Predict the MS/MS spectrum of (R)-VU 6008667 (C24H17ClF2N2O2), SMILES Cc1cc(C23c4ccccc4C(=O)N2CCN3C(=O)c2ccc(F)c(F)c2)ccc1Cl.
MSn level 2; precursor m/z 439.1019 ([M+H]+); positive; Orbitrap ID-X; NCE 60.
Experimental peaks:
- Abundant, over 30%: 141.014 [C7H3F2O+],184.057 [C9H8F2NO+]
- Less abundant, 5 to 30%: 130.028 [C8H4NO+],256.053 [C15H11ClNO+]
